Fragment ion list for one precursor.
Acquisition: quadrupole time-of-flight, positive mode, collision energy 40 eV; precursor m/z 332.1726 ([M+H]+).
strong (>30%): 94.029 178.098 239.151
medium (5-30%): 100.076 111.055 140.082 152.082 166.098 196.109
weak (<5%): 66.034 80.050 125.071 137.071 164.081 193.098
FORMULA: C16H21N5O3
SMILES: CN(CC1CN(C(=O)c2cc[nH]c2)CCO1)c1nccn(C)c1=O
